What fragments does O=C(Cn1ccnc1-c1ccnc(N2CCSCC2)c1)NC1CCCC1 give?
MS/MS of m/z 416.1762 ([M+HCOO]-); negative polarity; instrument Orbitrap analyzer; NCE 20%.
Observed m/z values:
{44.9976(23) | 199.0984(6) (C11H11N4-) | 310.1670(4) (C17H20N5O-) | 370.1705(100) (C19H24N5OS-)}
